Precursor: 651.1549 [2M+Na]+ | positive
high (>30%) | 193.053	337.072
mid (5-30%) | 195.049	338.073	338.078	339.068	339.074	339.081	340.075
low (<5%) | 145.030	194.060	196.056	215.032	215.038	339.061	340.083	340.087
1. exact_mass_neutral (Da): 314.0822
2. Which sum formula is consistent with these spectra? C17H15ClN2O2
3. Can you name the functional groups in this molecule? ester, benzene ring, imidazole, aryl chloride
4. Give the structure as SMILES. CC(OC(=O)c1ccccc1)c1nc2cc(Cl)ccc2n1C
5. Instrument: Bruker timsTOF Pro 2
6. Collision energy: stepped 20/40/60 eV
7. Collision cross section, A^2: 235.6
